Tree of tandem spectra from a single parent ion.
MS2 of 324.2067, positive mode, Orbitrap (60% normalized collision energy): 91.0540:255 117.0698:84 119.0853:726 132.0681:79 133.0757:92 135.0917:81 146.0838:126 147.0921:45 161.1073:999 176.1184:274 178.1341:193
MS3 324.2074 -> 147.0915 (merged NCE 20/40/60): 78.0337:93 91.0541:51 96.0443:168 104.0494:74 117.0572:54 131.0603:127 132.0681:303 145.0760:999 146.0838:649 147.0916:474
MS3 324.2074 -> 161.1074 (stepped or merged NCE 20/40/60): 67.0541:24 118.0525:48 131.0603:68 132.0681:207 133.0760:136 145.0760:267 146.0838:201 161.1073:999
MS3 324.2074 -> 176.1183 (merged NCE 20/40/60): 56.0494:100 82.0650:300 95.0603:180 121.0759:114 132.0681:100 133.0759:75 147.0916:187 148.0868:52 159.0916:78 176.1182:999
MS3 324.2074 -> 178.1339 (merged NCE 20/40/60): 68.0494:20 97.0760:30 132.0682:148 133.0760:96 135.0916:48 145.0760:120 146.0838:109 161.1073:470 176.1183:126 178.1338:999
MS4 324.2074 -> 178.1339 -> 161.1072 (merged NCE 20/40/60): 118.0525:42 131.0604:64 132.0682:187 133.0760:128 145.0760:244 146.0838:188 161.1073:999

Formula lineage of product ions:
C20H26N3O+ -(C11H15NO)-> C9H11N2+
C20H26N3O+ -(C10H13NO)-> C10H13N2+
C20H26N3O+ -(C10H12O)-> C10H14N3+
C20H26N3O+ -(C10H10O)-> C10H16N3+ -(H3N)-> C10H13N2+
Adduct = [M+H]+
Formula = C20H25N3O
Name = 2-(4-ethylphenyl)-1-[4-(4-methylpyrimidin-2-yl)piperidin-1-yl]ethan-1-one
Smiles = CCc1ccc(CC(=O)N2CCC(c3nccc(C)n3)CC2)cc1
